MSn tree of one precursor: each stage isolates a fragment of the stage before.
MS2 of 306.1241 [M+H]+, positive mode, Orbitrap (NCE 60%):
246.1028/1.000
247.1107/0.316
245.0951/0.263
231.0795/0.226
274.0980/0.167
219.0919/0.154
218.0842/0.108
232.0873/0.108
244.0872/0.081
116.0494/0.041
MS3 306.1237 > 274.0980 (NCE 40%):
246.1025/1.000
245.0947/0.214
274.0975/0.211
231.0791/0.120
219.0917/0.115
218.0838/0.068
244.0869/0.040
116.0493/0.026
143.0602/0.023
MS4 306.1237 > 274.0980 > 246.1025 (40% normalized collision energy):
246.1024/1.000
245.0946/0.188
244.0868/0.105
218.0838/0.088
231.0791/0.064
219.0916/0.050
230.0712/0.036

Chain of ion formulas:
C18H16N3O2+ -(CH4O)-> C17H12N3O+ -(CO)-> C16H12N3+
{"formula": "C18H15N3O2", "name": "methyl 9-methyl-2-phenyl-9H-imidazo[1,2-a]benzimidazole-3-carboxylate", "smiles": "COC(=O)c1c(-c2ccccc2)nc2n(C)c3ccccc3n12"}
